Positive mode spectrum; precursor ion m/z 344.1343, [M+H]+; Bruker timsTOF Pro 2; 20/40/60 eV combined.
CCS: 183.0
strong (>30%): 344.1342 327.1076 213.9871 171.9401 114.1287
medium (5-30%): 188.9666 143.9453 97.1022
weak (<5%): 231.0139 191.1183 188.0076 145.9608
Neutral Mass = 343.1259
Precursor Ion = C15H27BrN3O+
Fragments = 327.1076 C15H24BrN2O+; 213.9871 C8H9BrNO+; 171.9401 C5H3BrNO+; 114.1287 C7H16N+; 97.1022 C7H13+
Neutral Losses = H3N (ammonia) to 327.1076
Formula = C15H26BrN3O
Rdbe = 4
Groups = amide; primary amine; aryl bromide
Smiles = CC(C)CC(C)(CN)NC(=O)c1cc(Br)cn1C(C)C
